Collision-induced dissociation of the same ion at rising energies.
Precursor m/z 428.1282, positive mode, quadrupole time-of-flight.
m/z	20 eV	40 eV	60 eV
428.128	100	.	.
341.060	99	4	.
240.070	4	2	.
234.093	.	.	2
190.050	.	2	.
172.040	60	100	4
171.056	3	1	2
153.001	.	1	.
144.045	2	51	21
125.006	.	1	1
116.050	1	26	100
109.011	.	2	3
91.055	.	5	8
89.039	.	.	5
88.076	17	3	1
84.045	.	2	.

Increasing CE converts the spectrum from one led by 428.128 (C21H22N3O5S+) to one led by 116.050 (C8H6N+).
Adduct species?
[M+H]+
Which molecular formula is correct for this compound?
C21H21N3O5S
Give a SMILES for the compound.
c1cccc(S(=O)(=O)N2CCOCC2)c1CNC(=O)c1cc(O)nc2ccccc12
